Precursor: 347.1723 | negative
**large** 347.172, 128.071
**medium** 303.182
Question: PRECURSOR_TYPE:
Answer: [M-H]-
Question: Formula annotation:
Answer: C17H24N4O4
Question: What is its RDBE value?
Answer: 8
Question: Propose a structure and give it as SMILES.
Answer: C1CCN(C(=O)CN(C)C(=O)C2CC2c2cnn(C)c2)CC1C(=O)O
Question: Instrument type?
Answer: Orbitrap ID-X
Question: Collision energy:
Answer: NCE 20%
